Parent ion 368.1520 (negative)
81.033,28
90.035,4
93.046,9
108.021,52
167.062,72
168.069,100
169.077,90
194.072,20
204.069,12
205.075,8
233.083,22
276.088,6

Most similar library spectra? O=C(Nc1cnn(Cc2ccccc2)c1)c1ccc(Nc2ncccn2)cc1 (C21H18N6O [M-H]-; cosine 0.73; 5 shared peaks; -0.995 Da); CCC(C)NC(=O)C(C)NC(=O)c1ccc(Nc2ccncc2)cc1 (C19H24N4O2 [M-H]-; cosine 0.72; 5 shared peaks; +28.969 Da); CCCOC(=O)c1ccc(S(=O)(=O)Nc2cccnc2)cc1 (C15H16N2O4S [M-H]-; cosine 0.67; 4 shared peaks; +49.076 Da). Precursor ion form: [M-H]-. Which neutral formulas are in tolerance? C14H21ClFN9 (+0.1 ppm), C22H19N5O (+0.9 ppm), C17H19F4N5 (+4.4 ppm), C11H25ClFN9S (-9.1 ppm); 63 CHNOPSFCl formulas within 10 ppm. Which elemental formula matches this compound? C22H19N5O. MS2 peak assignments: 194.072 C12H8N3-; 169.077 C11H9N2-; 168.069 C11H8N2-; 167.062 C11H7N2-; 108.021 C4H2N3O-. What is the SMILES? O=C(Nc1ccn(Cc2ccccc2)n1)c1ccc(Nc2ccncc2)cc1. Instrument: Bruker timsTOF Pro 2. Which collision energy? 60 eV. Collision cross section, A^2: 206.1.
